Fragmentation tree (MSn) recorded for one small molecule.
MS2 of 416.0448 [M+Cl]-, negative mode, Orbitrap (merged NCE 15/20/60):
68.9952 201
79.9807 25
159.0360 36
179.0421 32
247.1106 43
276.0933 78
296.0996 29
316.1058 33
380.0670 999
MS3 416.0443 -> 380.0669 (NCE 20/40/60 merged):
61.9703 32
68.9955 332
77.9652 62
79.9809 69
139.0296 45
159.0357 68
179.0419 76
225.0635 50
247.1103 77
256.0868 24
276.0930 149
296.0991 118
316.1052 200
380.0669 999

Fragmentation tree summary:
C17H14ClF3N3O2S- -(ClH)-> C17H13F3N3O2S-
Q: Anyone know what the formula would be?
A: C17H14F3N3O2S
Q: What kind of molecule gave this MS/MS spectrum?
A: Pyrazoles
Q: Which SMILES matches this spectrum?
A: Cc1ccc(-c2cc(C(F)(F)F)nn2-c2ccc(S(N)(=O)=O)cc2)cc1
Q: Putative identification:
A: celecoxib
